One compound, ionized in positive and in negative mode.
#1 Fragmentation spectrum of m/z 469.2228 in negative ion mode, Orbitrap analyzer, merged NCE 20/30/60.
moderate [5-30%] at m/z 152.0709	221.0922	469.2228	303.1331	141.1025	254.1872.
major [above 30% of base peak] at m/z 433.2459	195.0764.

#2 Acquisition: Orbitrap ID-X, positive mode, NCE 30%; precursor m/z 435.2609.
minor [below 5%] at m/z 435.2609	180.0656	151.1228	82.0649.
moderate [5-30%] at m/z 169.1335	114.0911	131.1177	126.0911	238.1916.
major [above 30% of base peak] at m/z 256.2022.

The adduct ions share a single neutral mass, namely 434.2534 from 469.2228 as [M+Cl]-, 434.2536 from 435.2609 as [M+H]+.
Best-fit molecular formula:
C22H34N4O5
What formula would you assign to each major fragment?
from the [M+Cl]- precursor, 433.2459 C22H33N4O5-; 254.1872 C13H24N3O2-; 221.0922 C11H13N2O3-
Can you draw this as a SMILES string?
COC(=O)c1c(C)[nH]c(C(=O)N2CCC(CC(=O)NCCN3CCOCC3)CC2)c1C
